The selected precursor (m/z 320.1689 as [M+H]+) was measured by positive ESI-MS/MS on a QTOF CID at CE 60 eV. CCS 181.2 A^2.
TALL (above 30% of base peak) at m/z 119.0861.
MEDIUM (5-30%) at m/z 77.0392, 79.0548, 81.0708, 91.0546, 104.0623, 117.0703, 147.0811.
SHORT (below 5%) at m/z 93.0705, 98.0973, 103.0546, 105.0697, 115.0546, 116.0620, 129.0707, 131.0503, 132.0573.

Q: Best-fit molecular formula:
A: C18H25NO2S
Q: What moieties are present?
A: amide, thioether, benzene ring
Q: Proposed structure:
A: C1(SC)CCCC(NC(=O)C2Cc3cc(C)c(C)cc3O2)C1
